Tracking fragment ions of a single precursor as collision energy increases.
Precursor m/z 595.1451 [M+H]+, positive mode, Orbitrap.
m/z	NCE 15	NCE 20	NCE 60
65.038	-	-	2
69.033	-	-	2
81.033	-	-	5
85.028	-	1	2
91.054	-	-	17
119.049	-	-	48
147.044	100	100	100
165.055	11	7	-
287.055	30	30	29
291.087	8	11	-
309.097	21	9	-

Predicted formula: C30H26O13. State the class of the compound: Flavonoids / Flavonoid glycosides. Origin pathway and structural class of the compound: Shikimates and Phenylpropanoids > Flavonoids > Flavonols. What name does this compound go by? Tiliroside. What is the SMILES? O=C(C=Cc1ccc(O)cc1)OCC1OC(Oc2c(-c3ccc(O)cc3)oc3cc(O)cc(O)c3c2=O)C(O)C(O)C1O.
